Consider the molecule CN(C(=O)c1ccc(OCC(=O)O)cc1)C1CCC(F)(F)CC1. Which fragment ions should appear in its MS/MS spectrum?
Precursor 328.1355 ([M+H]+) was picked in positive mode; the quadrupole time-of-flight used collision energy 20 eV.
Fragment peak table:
152.1187|17
177.1143|9
179.0346|25 C9H7O4+
210.0766|12 C10H12NO4+
308.1302|75 C16H19FNO4+
328.1367|100 C16H20F2NO4+
Collision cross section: 176.8
